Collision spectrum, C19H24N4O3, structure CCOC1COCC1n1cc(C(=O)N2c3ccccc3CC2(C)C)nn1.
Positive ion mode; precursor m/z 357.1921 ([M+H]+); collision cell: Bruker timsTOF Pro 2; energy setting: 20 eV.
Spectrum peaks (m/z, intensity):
146.097   4 "C10H12N+"; 148.113   7 "C10H14N+"; 160.113   5; 170.097   4; 187.123   9; 188.108   12; 198.092   7; 210.088   4 "C9H12N3O3+"; 213.103   6; 214.111   5; 215.118   22; 253.134   4; 255.149   6; 259.144   7; 265.132   4; 274.131   7; 283.144   13; 301.191   4; 329.186   21; 357.193   100 "C19H25N4O3+"
CCS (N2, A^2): 186.7
